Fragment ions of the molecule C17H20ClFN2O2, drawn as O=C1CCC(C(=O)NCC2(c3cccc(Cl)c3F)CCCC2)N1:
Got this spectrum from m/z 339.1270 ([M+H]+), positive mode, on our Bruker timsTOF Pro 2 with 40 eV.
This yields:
> 81.070 : 5
> 84.045 : 53
> 133.046 : 3
> 134.053 : 5
> 143.006 : 100
> 157.022 : 6
> 169.022 : 29
> 211.070 : 12
> 228.096 : 3
